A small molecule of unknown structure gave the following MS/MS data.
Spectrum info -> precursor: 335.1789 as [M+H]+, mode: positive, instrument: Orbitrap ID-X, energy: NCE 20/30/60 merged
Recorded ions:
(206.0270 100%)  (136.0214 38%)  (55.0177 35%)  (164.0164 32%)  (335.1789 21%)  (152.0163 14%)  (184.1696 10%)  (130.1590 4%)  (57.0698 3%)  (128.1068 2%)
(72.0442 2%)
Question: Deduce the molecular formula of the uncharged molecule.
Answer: C18H26N2O2S
Question: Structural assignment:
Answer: CCCCN(CCCC)C(=O)CCn1c(=O)sc2ccccc21
